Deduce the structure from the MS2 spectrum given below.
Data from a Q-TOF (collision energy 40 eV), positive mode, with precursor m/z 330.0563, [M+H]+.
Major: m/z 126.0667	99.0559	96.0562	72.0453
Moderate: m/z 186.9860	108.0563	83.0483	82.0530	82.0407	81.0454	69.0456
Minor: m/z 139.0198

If [M+H]+ is correct, the neutral compound is 330.0563 - 1.0073 = 329.0490 Da.
Mass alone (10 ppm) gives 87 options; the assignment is C12H12FN3O5S, error +2.6 ppm, RDBE 8.
Peak-by-peak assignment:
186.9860 C7H4FO3S+, loss of C5H9N3O2
139.0198 C7H4FO2+, loss of C5H9N3O3S
126.0667 C5H8N3O+, loss of C7H5FO4S
82.0530 C4H6N2+, loss of C8H7FNO5S
69.0456 C3H5N2+, loss of C9H8FNO5S
Fragment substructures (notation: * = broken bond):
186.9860 *C(=O)c1ccc(S(*)(=O)=O)c(F)c1
139.0198 *c1ccc(C(=O)O)cc1F
126.0667 *Nc1cnn(CCO)c1
82.0530 *Cn1cc(*)cn1
Identified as O=C(O)c1ccc(S(=O)(=O)Nc2cnn(CCO)c2)c(F)c1 (molecular formula C12H12FN3O5S).
